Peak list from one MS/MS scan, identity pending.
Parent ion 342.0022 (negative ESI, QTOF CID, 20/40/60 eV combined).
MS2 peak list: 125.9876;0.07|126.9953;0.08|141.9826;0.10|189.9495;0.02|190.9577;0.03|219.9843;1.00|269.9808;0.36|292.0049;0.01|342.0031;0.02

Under [M-H]-, neutral M equals 342.0022 + 1.0073 = 343.0095 Da.
Elemental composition C11H12ClF2NO5S (+0.6 ppm, RDBE 5), picked from 112 formulas within 10 ppm.
Working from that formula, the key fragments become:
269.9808 C8H7ClF2NO3S-, loss of C3H4O2
219.9843 C7H7ClNO3S-, loss of C4H4F2O2
190.9577 C6H4ClO3S-, loss of C5H7F2NO2
126.9953 C6H4ClO-, loss of C5H7F2NO4S
Explained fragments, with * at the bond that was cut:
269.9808 *N(C)S(=O)(=O)c1cc(Cl)ccc1OC(F)F
219.9843 *Oc1ccc(Cl)cc1S(=O)(=O)N(*)C
190.9577 *Oc1ccc(Cl)cc1S(*)(=O)=O
126.9953 *Oc1ccc(Cl)cc1*
Structure: Clc1ccc(OC(F)F)c(S(=O)(=O)N(C)CCC(=O)O)c1 (C11H12ClF2NO5S).
